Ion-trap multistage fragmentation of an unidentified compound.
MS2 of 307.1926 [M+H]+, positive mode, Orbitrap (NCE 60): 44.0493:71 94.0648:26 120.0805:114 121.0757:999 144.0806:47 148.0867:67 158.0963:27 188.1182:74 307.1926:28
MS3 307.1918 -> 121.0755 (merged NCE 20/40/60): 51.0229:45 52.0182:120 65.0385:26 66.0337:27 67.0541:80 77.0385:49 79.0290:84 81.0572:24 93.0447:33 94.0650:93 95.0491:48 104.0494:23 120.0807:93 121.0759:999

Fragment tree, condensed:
C19H23N4+ -(C12H14N2)-> C7H9N2+
formula: C19H22N4
smiles: C1(c2cc(N3CC4CN(c5ccccc5)CC4C3)ncn2)CC1
name: 4-cyclopropyl-6-{5-phenyl-octahydropyrrolo[3,4-c]pyrrol-2-yl}pyrimidine
